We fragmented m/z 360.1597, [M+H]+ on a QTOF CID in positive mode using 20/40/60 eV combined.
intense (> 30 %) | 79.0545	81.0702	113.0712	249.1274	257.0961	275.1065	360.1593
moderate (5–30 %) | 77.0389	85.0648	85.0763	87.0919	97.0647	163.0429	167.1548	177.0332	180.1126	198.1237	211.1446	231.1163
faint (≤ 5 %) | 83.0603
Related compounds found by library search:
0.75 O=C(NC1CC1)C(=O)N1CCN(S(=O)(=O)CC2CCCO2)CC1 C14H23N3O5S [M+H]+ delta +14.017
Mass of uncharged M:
359.1515
Which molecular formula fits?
C15H25N3O5S
The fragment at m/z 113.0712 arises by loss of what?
C10H17NO4S
Proposed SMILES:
O=C(NC1CC1)C(=O)N1CCN(S(=O)(=O)CC2CCCCO2)CC1
